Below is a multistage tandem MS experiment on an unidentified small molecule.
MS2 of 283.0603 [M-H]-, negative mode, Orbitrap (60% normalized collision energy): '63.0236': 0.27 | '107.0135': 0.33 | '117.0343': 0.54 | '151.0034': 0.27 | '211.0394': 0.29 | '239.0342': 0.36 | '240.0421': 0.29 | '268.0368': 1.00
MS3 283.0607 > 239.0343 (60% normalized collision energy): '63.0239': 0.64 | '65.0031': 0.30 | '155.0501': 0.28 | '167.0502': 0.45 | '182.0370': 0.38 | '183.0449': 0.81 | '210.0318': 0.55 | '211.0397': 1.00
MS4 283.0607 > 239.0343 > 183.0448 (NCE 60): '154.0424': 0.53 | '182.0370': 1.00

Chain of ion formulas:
C16H11O5- -(C2H4O)-> C14H7O4- -(C2O2)-> C12H7O2-
formula: C16H12O5
class: O-methylated flavonoids
np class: Shikimates and Phenylpropanoids; Flavonoids
name: Genkwanin
smiles: COc1cc(O)c2c(=O)cc(-c3ccc(O)cc3)oc2c1
